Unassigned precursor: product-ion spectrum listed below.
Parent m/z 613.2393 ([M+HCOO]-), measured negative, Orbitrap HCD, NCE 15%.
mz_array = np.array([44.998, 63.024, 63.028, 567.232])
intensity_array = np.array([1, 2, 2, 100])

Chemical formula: C29H31F3N6O3
Elucidated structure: C1C(NC2CCC(O)(c3ccc(-c4ncccn4)cn3)CC2)CCN1C(=O)CNC(=O)c1cccc(C(F)(F)F)c1
